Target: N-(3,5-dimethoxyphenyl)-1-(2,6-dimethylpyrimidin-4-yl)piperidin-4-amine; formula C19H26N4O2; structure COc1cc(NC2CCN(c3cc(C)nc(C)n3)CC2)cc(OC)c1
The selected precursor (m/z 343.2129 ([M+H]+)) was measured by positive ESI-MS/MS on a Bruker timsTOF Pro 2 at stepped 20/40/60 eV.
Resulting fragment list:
**over 30%** 343.2143	136.0878	190.1338
**5 to 30%** 108.0684	162.1037	150.1001	149.0921
**up to 5%** 149.0957	154.0873	137.0705	176.1161	191.1445	107.0582	134.0783	113.0219	124.0898	328.1831	205.1446	176.0711
Ion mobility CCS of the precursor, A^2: 196.5
